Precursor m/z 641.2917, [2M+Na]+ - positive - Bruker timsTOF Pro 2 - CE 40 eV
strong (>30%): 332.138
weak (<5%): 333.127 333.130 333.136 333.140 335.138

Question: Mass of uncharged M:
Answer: 309.1511
Question: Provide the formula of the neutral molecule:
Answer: C15H23N3O2S
